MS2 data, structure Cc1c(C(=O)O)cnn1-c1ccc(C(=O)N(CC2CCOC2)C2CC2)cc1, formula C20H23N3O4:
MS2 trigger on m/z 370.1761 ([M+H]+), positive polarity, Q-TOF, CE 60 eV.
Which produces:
mzs: [118.0541, 128.0500, 130.0658, 155.0611, 183.0559, 201.0667, 229.0613]
intensities: [61, 32, 18, 99, 15, 73, 100]
annotation: [null, "C9H6N+", "C9H8N+", "C10H7N2+", "C11H7N2O+", "C11H9N2O2+", "C12H9N2O3+"]
CCS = 192.0
